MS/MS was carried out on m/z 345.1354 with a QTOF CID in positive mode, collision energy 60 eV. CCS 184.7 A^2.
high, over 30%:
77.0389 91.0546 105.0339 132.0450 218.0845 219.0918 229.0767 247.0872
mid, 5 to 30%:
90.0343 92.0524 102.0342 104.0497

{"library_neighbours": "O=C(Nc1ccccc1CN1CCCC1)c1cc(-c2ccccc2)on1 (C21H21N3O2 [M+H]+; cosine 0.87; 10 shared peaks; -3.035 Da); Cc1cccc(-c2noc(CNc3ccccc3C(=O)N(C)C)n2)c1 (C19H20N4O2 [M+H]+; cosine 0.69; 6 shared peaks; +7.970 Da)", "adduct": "[M+H]+", "candidate_formulas": "C20H16N4O2 (+2.3 ppm), C14H23F3O4S (+3.5 ppm), C16H22ClFN2O3 (-6.3 ppm), C9H22ClFN8OS (-8.3 ppm), C25H16N2 (-9.4 ppm); 72 CHNOPSFCl formulas within 10 ppm", "formula": "C20H16N4O2", "smiles": "c1ccn(Cc2ccccc2NC(=O)c2cc(-c3ccccc3)on2)n1"}
